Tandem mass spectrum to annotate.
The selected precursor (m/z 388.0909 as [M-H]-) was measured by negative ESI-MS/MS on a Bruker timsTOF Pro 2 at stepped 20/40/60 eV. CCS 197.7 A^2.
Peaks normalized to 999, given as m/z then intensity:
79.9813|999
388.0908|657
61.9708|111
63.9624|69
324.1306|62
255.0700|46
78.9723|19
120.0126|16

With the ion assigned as [M-H]-, the free molecule has mass 388.0909 + 1.0073 = 389.0982.
Only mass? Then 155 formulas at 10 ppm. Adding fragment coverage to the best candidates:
C17H25ClNO3PS +0.1 ppm, 100%
C18H25Cl2NO2S -0.3 ppm, 100%
C17H19N5O2S2 +0.4 ppm, 100%
C12H22F2N3O5PS -1.0 ppm, 100%
Fragment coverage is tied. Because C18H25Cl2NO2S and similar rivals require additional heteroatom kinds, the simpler C17H19N5O2S2 is chosen (+0.4 ppm; RDBE 11).
Major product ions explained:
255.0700 C13H11N4S-, loss of C4H7NO2S
79.9813 H2NO2S-, loss of C17H16N4S
63.9624 O2S-, loss of C17H18N5S
61.9708 NOS-, loss of C17H18N4OS
Assign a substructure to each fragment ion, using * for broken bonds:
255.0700 *N(*)c1nc(-c2cccnc2)nc2sc(C)c(C)c12
79.9813 *S(N)(=O)=O
Pretty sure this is Cc1sc2nc(-c3cccnc3)nc(N3CCC(S(N)(=O)=O)C3)c2c1C - formula checks out as C17H19N5O2S2.
